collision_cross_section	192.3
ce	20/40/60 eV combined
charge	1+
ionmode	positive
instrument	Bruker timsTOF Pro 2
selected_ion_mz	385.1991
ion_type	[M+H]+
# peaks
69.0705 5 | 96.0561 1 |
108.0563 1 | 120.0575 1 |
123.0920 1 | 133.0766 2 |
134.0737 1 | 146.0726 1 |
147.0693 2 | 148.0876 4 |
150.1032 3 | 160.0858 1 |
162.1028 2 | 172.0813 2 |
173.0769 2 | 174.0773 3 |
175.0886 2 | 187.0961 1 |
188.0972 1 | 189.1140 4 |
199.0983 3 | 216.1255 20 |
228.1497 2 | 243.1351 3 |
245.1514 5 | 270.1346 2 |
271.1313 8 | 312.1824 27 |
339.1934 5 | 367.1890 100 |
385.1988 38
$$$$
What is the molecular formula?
C19H24N6O3
Inferred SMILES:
c1(C2CCCN(c3cnc(C(=O)O)cn3)C2)n[nH]cc1NC(=O)C1CCCC1
